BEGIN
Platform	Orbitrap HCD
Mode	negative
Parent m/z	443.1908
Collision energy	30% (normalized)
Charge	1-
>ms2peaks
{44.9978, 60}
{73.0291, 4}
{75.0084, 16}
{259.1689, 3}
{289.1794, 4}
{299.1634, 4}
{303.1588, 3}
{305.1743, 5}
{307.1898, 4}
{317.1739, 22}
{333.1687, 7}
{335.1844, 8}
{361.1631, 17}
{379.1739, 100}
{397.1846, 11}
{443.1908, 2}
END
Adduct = [M+HCOO]-
Formula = C20H30O8
Smiles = CC12C(=C(C)CC(O)C1O)CC1OC(=O)C(O)C3(O)C(C)C(O)C(O)C2C13C
